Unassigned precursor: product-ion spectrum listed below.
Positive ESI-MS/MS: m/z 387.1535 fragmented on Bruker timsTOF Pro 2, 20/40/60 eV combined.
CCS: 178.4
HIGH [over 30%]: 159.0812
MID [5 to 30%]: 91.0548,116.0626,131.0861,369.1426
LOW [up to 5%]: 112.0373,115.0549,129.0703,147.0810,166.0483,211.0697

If [M+H]+ is correct, the neutral compound is 387.1535 - 1.0073 = 386.1462 Da.
Mass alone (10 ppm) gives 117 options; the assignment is C18H21F3N2O4, error +2.3 ppm, RDBE 8.
Going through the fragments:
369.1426 C18H20F3N2O3+, loss of water (H2O)
129.0703 C10H9+, loss of C8H13F3N2O4
Fragment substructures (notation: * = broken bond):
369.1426 *C(=O)C(CNC(=O)C1CC(=O)N(CC(F)(F)F)C1)Cc1cccc(C)c1
129.0703 *CC(*)Cc1cccc(C)c1
Compound: Cc1cccc(CC(CNC(=O)C2CC(=O)N(CC(F)(F)F)C2)C(=O)O)c1; Formula: C18H21F3N2O4
